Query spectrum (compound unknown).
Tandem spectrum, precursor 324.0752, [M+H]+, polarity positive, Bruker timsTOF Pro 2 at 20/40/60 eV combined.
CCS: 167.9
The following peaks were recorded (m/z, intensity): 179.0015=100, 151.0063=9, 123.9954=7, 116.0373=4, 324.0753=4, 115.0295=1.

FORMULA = C14H14ClN3O4
SMILES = CC1CN(C(=O)c2cnn3cccc(Cl)c23)CC(C(=O)O)O1
NAME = rac-(2R,6R)-4-{4-chloropyrazolo[1,5-a]pyridine-3-carbonyl}-6-methylmorpholine-2-carboxylic acid
